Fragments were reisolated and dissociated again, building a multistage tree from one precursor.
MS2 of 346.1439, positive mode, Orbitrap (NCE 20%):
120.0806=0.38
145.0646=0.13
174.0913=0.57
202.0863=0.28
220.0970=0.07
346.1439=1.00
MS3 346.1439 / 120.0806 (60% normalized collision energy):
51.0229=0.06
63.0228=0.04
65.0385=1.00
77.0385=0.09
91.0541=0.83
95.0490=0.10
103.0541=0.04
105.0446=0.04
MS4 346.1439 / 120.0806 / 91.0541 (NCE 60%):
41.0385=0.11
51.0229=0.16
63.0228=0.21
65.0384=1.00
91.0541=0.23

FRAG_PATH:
C22H20NO3+, minus C14H10O3 gives C8H10N+, minus CH3N gives C7H7+
1. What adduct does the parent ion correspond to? [M+H]+
2. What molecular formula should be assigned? C22H19NO3
3. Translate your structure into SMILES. O=C(Oc1cccc2ccccc12)C1CC(=O)N(c2ccc(C)cc2)C1
